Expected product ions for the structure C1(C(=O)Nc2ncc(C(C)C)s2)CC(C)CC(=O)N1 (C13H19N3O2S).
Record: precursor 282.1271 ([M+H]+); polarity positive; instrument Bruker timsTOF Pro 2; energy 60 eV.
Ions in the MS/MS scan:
127.0330 = 100 "C5H7N2S+" | 128.0407 = 96 "C5H8N2S+" | 143.0642 = 61 "C6H11N2S+" | 69.0336 = 58 "C4H5O+" | 101.0172 = 56 "C3H5N2S+" | 169.0795 = 6 "C8H13N2S+" |
153.0485 = 5 "C7H9N2S+" | 154.0566 = 4 "C7H10N2S+" | 112.0767 = 4 "C6H10NO+" | 100.0098 = 3 "C3H4N2S+" | 85.0107 = 2 | 84.0819 = 2 "C5H10N+"
CCS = 169.6
